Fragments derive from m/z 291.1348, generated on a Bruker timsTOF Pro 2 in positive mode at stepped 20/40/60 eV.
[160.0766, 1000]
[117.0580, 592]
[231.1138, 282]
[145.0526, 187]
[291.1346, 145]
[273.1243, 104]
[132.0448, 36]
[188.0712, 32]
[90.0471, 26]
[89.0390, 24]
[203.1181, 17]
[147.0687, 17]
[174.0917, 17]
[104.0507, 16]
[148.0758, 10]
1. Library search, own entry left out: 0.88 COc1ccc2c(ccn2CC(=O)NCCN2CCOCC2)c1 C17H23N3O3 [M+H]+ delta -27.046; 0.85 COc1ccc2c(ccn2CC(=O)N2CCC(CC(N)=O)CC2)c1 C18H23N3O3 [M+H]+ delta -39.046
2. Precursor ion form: [M+H]+
3. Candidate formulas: C15H18N2O4 (+3.0 ppm), C9H20F2N2O6 (-4.9 ppm), C12H22ClF3O2 (+5.1 ppm); 29 CHNOPSFCl formulas within 10 ppm
4. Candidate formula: C15H18N2O4
5. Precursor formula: C15H19N2O4+
6. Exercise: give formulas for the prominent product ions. 231.1138 C13H15N2O2+; 160.0766 C10H10NO+; 117.0580 C8H7N+
7. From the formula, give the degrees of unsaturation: 8
8. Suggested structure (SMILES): COc1ccc2c(ccn2CC(=O)NC(C)CC(=O)O)c1
9. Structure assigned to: 3-[2-(5-methoxy-1H-indol-1-yl)acetamido]butanoic acid
